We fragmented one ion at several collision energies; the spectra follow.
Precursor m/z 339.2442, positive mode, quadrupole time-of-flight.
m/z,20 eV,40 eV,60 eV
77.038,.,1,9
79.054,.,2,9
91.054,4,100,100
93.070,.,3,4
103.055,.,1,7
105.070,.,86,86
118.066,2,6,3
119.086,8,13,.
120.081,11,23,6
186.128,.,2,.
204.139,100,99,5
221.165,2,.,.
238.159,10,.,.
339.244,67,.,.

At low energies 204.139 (C13H18NO+) dominates the spectrum; 91.054 (C7H7+) does so at high energies.
Question: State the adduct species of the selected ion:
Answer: [M+H]+
Question: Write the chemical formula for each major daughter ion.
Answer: 238.159 C17H20N+; 204.139 C13H18NO+; 120.081 C8H10N+; 119.086 C9H11+; 105.070 C8H9+; 91.054 C7H7+
Question: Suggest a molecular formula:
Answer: C22H30N2O
Question: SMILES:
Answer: CCC(NCc1ccccc1CN1CCC(O)CC1)c1ccccc1
